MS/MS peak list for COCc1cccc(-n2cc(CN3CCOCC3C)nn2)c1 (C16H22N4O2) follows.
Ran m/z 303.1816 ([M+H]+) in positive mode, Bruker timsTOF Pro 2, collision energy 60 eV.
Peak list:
**s 30-100%** 89.0390,115.0546
**m 5-30%** 77.0393,91.0547,114.0918,116.0500,117.0581,128.0502,130.0651,141.0574,142.0654,143.0725,144.0807
**w 0-5%** 80.0502,103.0545,172.1000
